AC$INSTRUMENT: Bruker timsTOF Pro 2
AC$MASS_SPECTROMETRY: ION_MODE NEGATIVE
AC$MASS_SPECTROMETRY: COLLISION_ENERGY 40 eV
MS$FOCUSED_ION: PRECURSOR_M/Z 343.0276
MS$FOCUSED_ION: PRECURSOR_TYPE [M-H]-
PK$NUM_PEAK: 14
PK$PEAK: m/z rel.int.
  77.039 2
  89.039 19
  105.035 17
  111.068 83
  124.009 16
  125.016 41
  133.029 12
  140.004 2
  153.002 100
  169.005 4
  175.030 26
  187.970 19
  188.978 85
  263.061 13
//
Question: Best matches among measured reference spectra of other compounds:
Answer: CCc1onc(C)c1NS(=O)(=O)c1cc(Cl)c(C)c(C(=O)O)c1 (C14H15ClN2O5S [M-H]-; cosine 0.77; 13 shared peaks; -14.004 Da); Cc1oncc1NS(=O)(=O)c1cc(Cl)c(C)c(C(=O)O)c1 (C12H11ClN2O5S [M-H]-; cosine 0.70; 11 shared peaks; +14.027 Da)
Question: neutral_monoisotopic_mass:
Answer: 344.0346
Question: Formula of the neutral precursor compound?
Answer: C12H13ClN4O4S
Question: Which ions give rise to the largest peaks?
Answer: 263.061 C11H11N4O2S-, 188.978 C7H6ClO2S-, 175.030 C4H7N4O2S-, 153.002 C7H5O2S-, 125.016 C7H6Cl-, 111.068 C4H7N4-, 105.035 C7H5O-, 89.039 C7H5-
Question: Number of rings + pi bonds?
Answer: 8
Question: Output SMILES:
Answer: Cc1c(Cl)cc(S(=O)(=O)Nc2nnn(C)c2C)cc1C(=O)O
